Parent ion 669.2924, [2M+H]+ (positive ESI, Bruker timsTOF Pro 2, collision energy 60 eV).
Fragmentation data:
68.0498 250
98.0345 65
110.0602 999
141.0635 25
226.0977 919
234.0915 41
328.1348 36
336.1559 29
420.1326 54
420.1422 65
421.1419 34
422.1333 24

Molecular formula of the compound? C19H18N4O2
Can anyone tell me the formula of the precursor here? C38H37N8O4+
List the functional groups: benzene ring
What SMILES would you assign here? Cc1onc(C)c1CNc1nnc(Cc2ccc3ccccc3c2)o1
